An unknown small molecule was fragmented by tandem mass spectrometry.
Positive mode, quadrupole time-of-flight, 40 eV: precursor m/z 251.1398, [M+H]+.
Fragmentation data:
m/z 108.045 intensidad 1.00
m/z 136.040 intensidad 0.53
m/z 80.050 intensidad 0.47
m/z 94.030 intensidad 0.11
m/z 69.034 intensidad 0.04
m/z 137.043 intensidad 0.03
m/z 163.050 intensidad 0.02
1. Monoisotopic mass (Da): 250.1317
2. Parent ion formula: C13H19N2O3+
3. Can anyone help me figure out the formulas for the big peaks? 136.040 C7H6NO2+, 108.045 C6H6NO+, 94.030 C5H4NO+, 80.050 C5H6N+, 69.034 C4H5O+
4. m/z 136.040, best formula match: C7H6NO2+
5. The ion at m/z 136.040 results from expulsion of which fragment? C6H13NO
6. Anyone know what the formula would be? C13H18N2O3
7. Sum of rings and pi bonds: 6
8. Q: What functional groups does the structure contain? amide, methoxy
9. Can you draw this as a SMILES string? COCCN(C(=O)c1ncoc1C1CC1)C1CC1
